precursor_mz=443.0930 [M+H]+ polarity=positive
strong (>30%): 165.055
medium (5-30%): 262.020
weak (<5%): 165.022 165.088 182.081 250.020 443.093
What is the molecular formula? C21H19ClN4O3S
What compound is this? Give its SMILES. COc1cccc(C(=O)NCCc2csc3nc(-c4ccc(Cl)cc4)nn23)c1OC
Which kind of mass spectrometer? Orbitrap ID-X
Which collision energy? NCE 30%
